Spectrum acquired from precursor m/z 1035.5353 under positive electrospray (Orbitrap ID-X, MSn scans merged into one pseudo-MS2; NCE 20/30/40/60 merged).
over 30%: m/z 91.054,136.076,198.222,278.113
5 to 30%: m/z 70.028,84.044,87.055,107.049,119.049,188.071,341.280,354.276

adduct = [M+H]+
formula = C47H74N10O16
class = Hybrid peptides
name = Bacillomycin Lc 2
smiles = CC(C)CCCCCCCCCC1CC(=O)NC(CC(N)=O)C(=O)NC(Cc2ccc(O)cc2)C(=O)NC(CC(N)=O)C(=O)NC(CO)C(=O)NC(CCC(=O)O)C(=O)NC(CO)C(=O)NC(C(C)O)C(=O)N1
main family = Bacillaceae
